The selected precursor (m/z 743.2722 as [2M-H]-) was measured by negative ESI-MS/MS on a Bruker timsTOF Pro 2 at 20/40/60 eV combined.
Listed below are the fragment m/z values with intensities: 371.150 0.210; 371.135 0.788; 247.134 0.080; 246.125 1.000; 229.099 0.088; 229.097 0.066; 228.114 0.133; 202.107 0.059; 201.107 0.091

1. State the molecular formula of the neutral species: C16H19F3N4O3
2. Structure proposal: C1(NC(=O)c2ccc(C)c(NCC(=O)NC(=O)NCC(F)(F)F)c2)CC1
